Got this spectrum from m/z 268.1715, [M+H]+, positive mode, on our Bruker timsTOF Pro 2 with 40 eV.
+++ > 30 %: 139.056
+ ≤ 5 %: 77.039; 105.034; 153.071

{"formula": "C15H22FNO2", "diagnostic_ions": "77.039 = phenyl", "name": "3-(3-fluoro-4-methoxyphenyl)-N-(2-methylbutan-2-yl)propanamide", "smiles": "O(C)c1ccc(CCC(=O)NC(C)(C)CC)cc1F"}
